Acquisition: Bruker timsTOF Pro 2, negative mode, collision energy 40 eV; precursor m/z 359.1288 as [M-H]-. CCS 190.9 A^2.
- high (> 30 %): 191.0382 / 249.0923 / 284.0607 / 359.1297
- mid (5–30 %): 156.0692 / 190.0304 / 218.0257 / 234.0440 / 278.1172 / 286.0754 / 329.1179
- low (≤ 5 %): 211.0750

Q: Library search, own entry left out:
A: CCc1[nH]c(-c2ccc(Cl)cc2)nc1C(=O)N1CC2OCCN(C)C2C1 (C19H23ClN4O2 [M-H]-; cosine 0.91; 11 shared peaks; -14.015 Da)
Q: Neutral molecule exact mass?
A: 360.1353
Q: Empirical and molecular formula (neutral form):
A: C18H21ClN4O2
Q: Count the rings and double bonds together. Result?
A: 10
Q: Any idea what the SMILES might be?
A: c1(C)[nH]c(-c2cccc(Cl)c2)nc1C(=O)N1CC2OCCN(C)C2C1
